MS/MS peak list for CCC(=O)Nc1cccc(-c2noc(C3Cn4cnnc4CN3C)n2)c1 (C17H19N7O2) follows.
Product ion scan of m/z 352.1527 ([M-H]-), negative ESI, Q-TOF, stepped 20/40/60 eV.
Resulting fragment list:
over 30%: 188.083 [C10H10N3O-]
5 to 30%: 131.049 [C9H7O-], 132.057 [C7H6N3-], 158.037 [C8H4N3O-], 205.084 [C8H9N6O-], 352.153 [C17H18N7O2-]
up to 5%: 90.036 [C6H4N-], 123.069 [C5H7N4-], 151.063
Ion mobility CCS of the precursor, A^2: 197.2
